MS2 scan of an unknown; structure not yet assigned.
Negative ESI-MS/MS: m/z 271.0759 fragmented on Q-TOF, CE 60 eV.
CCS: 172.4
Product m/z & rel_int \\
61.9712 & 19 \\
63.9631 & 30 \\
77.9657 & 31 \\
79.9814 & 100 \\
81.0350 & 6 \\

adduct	[M-H]-
neutral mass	272.0831
precursor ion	C11H15N2O4S-
fragments	81.0350 C5H5O-, 79.9814 H2NO2S-, 77.9657 NO2S-, 63.9631 O2S-, 61.9712 NOS-
formula	C11H16N2O4S
groups	amide; sulfonamide; furan
smiles	Cc1oc(C(=O)NC2CCCC2)cc1S(N)(=O)=O
